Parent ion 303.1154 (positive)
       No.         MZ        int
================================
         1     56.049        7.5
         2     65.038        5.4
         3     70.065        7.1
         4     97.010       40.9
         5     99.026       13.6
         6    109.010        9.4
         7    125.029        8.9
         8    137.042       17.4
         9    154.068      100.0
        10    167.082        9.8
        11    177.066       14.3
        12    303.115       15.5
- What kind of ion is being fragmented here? [M+H]+
- Predicted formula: C16H18N2O2S
- Assign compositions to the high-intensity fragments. 177.066 C9H9N2O2+, 167.082 C8H11N2O2+, 154.068 C8H12NS+, 137.042 C8H9S+, 97.010 C5H5S+
- Name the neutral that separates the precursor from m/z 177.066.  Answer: C7H10S
- Elucidated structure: COc1cccc(NC(=O)NCC2(c3cccs3)CC2)c1
- MS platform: Orbitrap ID-X
- CE: merged NCE 15/20/30/60
